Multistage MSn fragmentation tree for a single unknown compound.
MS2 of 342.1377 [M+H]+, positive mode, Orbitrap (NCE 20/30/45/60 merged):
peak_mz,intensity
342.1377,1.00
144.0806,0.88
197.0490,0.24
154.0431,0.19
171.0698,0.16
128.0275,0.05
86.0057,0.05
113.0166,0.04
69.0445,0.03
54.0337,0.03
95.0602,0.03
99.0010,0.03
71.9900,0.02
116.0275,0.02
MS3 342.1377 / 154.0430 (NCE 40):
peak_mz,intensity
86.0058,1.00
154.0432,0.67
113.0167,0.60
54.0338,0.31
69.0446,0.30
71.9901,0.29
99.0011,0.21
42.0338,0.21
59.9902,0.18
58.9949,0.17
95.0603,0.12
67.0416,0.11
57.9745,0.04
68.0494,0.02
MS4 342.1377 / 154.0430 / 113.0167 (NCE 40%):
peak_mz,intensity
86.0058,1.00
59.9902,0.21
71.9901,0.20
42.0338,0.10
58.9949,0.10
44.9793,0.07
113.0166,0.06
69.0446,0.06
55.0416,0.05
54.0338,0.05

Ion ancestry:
C17H20N5OS+, minus C11H12N2O gives C6H8N3S+, minus C2H3N gives C4H5N2S+
Q: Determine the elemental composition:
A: C17H19N5OS
Q: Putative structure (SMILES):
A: Cc1nnc(N2CC(NC(=O)Cc3cn(C)c4ccccc34)C2)s1
